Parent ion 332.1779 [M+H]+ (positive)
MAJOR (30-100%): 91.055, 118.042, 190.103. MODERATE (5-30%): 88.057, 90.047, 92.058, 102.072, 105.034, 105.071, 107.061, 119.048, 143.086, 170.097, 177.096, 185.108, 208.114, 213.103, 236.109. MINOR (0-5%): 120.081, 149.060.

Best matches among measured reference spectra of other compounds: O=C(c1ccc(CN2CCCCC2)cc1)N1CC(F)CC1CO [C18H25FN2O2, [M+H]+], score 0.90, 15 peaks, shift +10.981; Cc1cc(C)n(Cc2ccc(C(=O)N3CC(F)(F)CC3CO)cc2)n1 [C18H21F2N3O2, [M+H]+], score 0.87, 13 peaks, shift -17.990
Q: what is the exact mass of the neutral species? 331.1696
Provide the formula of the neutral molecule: C18H22FN3O2
Exercise: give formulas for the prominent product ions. 236.109 C13H15FNO2+, 208.114 C12H15FNO+, 190.103 C12H13FN+, 177.096 C11H12FN+, 105.071 C5H10FO+, 102.072 C5H9FN+, 91.055 C7H7+, 88.057 C4H7FN+
Seeing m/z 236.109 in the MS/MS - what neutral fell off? C5H8N2
Please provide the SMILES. Cc1cc(C)n(Cc2ccc(C(=O)N3CC(F)CC3CO)cc2)n1
Title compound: [(2S,4S)-1-{4-[(3,5-dimethyl-1H-pyrazol-1-yl)methyl]benzoyl}-4-fluoropyrrolidin-2-yl]methanol
Which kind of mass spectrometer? Bruker timsTOF Pro 2
Energy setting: 40 eV
